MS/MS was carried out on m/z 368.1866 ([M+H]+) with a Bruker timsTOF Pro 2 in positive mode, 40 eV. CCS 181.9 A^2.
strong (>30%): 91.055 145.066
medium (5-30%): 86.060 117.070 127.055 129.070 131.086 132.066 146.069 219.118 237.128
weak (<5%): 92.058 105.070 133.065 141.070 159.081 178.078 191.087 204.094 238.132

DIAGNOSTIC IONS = 91.055 = benzyl/tropylium
FORMULA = C22H25NO4
RDBE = 11
NAME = 4-(3-benzyl-4-phenylbutanoyl)morpholine-3-carboxylic acid
SMILES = O=C(O)C1COCCN1C(=O)CC(Cc1ccccc1)Cc1ccccc1
